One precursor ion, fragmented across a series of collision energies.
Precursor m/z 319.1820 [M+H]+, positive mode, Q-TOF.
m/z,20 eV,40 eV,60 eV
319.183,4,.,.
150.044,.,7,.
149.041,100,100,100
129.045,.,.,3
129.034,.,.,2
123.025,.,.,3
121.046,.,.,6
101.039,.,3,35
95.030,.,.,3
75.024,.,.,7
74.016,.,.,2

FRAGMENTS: 149.041 C9H6FO+; 101.039 C8H5+
FORMULA: C18H23FN2O2
SMILES: CCC1CN(C(C)=O)CCC1NCc1cc2cc(F)ccc2o1
NAME: 1-(3-ethyl-4-{[(5-fluoro-1-benzofuran-2-yl)methyl]amino}piperidin-1-yl)ethan-1-one
